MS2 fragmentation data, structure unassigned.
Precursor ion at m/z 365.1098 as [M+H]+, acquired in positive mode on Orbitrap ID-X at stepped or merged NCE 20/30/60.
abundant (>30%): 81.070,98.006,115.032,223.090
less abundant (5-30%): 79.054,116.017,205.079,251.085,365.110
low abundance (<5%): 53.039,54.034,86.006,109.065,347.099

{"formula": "C16H20N4O2S2", "smiles": "O=C(NCc1nccs1)C1CCC(C(=O)NCc2nccs2)CC1"}
